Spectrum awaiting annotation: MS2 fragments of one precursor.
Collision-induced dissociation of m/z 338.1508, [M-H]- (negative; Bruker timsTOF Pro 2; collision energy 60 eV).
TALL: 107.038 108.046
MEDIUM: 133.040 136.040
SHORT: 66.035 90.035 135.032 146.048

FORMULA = C19H21N3O3
SMILES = Cc1nc(O)ccc1C(=O)NC1CCCN(Cc2ccccc2)C1=O
NAME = N-(1-benzyl-2-oxopiperidin-3-yl)-6-hydroxy-2-methylpyridine-3-carboxamide
